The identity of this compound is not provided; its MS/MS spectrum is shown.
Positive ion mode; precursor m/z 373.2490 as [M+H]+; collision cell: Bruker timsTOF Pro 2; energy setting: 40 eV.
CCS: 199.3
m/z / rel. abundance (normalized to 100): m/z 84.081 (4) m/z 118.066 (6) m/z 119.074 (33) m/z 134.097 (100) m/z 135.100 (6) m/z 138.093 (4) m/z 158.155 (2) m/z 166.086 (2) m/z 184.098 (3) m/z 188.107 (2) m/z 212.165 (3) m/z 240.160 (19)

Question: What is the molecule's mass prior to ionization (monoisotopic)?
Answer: 372.2413
Question: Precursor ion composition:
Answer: C22H33N2O3+
Question: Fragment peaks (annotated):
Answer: 240.160 C13H22NO3+; 212.165 C12H22NO2+; 184.098 C9H14NO3+; 138.093 C8H12NO+; 134.097 C9H12N+; 119.074 C8H9N+; 118.066 C8H8N+; 84.081 C5H10N+
Question: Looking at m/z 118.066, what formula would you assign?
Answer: C8H8N+
Question: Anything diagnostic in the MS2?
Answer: 84.081 = tetrahydropyridinium (piperidine type)
Question: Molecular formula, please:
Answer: C22H32N2O3
Question: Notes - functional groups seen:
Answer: amide; lactam; benzene ring; piperidine
Question: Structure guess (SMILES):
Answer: CCc1ccccc1N1CC(C(=O)N2CCC(OCC(C)C)CC2)CC1=O
